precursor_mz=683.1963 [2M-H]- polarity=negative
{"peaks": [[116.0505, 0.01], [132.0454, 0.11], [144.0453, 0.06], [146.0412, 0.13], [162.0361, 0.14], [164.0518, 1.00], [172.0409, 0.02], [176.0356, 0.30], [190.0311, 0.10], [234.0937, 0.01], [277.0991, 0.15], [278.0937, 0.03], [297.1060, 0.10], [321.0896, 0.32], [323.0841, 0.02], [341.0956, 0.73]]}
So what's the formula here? C18H15FN2O4. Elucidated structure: O=C1CC(C(=O)NCc2cccc(C(=O)O)c2)c2ccc(F)cc2N1. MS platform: Bruker timsTOF Pro 2. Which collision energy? 60 eV. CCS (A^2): 246.0.
